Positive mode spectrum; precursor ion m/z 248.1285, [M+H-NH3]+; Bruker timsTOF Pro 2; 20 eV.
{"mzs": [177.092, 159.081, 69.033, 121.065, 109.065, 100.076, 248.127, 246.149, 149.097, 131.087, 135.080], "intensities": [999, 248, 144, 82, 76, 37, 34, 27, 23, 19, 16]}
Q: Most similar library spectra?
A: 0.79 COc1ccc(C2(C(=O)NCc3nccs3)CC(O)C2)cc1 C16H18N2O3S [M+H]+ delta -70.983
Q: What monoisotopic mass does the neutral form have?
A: 264.1474
Q: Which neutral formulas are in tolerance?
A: C14H20N2O3 (+1.4 ppm), C13H25ClO3 (-5.5 ppm), C7H17FN8O2 (+7.3 ppm); 12 CHNOPSFCl formulas within 10 ppm
Q: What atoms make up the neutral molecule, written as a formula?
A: C14H20N2O3
Q: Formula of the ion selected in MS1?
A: C14H18NO3+
Q: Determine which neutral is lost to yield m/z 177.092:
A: C3H5NO
Q: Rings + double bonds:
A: 6
Q: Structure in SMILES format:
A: Cc1cccc(OCCCC(=O)N(C)CC(N)=O)c1
